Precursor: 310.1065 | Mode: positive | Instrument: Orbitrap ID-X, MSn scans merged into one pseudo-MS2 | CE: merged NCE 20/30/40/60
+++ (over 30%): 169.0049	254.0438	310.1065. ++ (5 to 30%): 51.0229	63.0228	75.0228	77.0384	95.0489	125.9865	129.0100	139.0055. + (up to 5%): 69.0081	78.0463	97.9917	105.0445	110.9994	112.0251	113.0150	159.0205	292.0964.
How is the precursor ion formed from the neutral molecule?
[M+H]+
Formula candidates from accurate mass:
C13H16ClN5O2 (-0.1 ppm), C8H13F2N7O4 (-1.6 ppm), C8H16ClF4N5O (+4.1 ppm); 25 CHNOPSFCl formulas within 5 ppm
Formula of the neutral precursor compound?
C13H16ClN5O2
Parent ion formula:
C13H17ClN5O2+
Note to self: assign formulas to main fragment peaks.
254.0438 C9H9ClN5O2+, 169.0049 C8H6ClO2+, 125.9865 C6H3ClO+
What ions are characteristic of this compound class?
77.0384 = phenyl
Translate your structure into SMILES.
CCCCn1nnc(NC(=O)c2ccc(OC)c(Cl)c2)n1
